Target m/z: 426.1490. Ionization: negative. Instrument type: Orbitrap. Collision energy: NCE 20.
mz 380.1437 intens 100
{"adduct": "[M+HCOO]-", "candidate_formulas": "C13H19N9O5 (-0.3 ppm), C21H23N3O2S (-0.8 ppm), C19H17F2N7 (-1.5 ppm), C21H20F5N (-2.1 ppm), C15H25ClF5NO2 (+3.7 ppm); 46 CHNOPSFCl formulas within 5 ppm", "formula": "C21H23N3O2S", "fragments": "380.1437 C21H22N3O2S-", "rdbe": "12", "name": "N-(6-ETHYL-5-OXO-5,6-DIHYDROPYRIDO[2,3-B][1,5]BENZOTHIAZEPIN-9-YL)CYCLOHEXANECARBOXAMIDE", "smiles": "CCN1C(=O)c2cccnc2Sc2cc(NC(=O)C3CCCCC3)ccc21"}
